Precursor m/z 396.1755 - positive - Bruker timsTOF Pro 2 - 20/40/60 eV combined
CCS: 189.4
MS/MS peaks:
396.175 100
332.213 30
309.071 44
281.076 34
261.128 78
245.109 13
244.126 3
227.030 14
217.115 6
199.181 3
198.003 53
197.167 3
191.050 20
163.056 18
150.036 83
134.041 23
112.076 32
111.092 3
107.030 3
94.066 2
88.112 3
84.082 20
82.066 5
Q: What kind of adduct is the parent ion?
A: [M+H]+
Q: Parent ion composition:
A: C19H27FN3O3S+
Q: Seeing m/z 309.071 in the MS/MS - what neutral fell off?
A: C5H13N
Q: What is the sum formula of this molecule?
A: C19H26FN3O3S
Q: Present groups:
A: amide; sulfonamide; benzene ring; indole; piperidine; aryl fluoride
Q: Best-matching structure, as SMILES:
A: CC(C)C(C)NC(=O)C1CCN(S(=O)(=O)c2c[nH]c3cccc(F)c23)CC1
Q: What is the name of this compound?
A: 1-[(4-fluoro-1H-indol-3-yl)sulfonyl]-N-(3-methylbutan-2-yl)piperidine-4-carboxamide
